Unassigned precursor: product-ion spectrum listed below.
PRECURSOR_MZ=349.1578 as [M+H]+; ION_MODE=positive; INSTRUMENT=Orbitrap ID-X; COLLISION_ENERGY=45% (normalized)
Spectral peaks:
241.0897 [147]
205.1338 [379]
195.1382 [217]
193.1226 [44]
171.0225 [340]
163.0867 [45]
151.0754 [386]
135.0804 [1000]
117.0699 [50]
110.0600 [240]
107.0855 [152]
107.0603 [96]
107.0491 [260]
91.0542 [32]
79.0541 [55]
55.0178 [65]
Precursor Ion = C18H25N2O3S+
Fragments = 171.0225 C6H7N2O2S+; 135.0804 C9H11O+; 107.0855 C8H11+
Formula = C18H24N2O3S
Smiles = CCCOc1ccc(S(=O)(=O)NCc2ccccn2)cc1C(C)C
Name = 3-isopropyl-4-propoxy-N-(2-pyridinylmethyl)benzenesulfonamide
